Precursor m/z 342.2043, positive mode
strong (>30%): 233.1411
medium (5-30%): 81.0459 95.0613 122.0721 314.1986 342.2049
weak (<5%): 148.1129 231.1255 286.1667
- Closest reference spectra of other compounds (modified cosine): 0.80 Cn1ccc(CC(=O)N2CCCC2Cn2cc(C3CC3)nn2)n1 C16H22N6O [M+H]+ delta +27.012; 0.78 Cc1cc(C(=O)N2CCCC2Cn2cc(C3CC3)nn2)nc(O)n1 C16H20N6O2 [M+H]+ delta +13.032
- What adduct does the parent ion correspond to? [M+H]+
- MolecularFormula: C17H23N7O
- Write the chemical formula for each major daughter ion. 233.1411 C12H17N4O+; 122.0721 C6H8N3+; 95.0613 C5H7N2+
- Translate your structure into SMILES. CNc1nc(C)cc(C(=O)N2CCCC2Cn2cc(C3CC3)nn2)n1
- MS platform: Bruker timsTOF Pro 2
- Collision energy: 20/40/60 eV combined
- CCS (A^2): 180.3
